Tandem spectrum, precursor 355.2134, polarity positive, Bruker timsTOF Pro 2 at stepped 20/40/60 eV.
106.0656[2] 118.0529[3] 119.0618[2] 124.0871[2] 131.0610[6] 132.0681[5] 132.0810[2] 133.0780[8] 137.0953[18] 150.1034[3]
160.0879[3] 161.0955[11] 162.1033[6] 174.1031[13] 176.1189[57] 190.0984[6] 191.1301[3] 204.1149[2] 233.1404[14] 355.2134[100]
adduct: [M+H]+
formula: C20H26N4O2
smiles: Cc1cccc(C)c1OCC(=O)N1CCCC1c1ccc(N(C)C)nn1
name: 1-{2-[6-(dimethylamino)pyridazin-3-yl]pyrrolidin-1-yl}-2-(2,6-dimethylphenoxy)ethan-1-one
